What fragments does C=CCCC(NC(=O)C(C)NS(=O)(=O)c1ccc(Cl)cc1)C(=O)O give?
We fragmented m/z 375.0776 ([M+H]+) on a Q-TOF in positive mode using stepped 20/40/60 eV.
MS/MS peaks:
+, below 5%: 75.0233 [C6H3+] / 158.9677 [C6H4ClOS+] / 375.0787 [C15H20ClN2O5S+]. ++, 5-30%: 130.0868 [C6H12NO2+] / 139.0065 / 263.0263 [C9H12ClN2O3S+]. +++, above 30% of base peak: 84.0813 [C5H10N+] / 111.0000 [C6H4Cl+] / 174.9622 [C6H4ClO2S+] / 218.0048 [C8H9ClNO2S+] / 329.0731 [C14H18ClN2O3S+].
Ion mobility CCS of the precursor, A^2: 185.5
